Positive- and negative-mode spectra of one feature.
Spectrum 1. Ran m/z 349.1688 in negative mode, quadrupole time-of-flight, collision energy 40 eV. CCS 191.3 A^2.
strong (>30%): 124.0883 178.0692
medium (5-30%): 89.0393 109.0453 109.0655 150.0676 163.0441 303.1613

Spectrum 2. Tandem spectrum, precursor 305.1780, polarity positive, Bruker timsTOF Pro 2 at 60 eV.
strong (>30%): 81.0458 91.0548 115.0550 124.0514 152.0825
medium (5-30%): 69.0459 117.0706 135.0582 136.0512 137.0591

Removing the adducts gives 304.1706 from 349.1688 as [M+HCOO]-; 304.1707 from 305.1780 as [M+H]+.
Q: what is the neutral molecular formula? C16H21FN4O. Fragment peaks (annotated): from the [M+HCOO]- precursor, 303.1613 C16H20FN4O-; 178.0692 C10H9FNO-; 150.0676 C7H8N3O-; 124.0883 C6H10N3-; 109.0453 C7H6F-. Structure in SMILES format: CCc1nn(C)cc1NC(=O)NC(C)c1ccc(C)c(F)c1.
